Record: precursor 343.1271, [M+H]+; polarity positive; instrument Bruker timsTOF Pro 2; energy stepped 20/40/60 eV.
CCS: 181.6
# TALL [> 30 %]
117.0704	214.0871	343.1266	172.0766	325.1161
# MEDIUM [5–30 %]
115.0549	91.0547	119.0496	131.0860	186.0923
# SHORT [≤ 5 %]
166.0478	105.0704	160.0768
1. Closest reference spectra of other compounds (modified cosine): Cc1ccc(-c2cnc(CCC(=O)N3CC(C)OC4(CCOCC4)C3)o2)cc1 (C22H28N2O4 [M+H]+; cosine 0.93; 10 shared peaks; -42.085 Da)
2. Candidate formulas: C16H17F3N2O3 (+2.0 ppm), C21H23ClS (-3.1 ppm), C16H20F2N2O2S (-4.5 ppm); 78 CHNOPSFCl formulas within 10 ppm
3. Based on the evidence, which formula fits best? C16H17F3N2O3
4. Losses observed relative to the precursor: H2O (water) to 325.1161
5. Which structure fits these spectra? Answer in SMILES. c1(CCC(=O)NCC(O)C(F)(F)F)ncc(-c2ccc(C)cc2)o1
6. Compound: 3-[5-(4-methylphenyl)-1,3-oxazol-2-yl]-N-(3,3,3-trifluoro-2-hydroxypropyl)propanamide
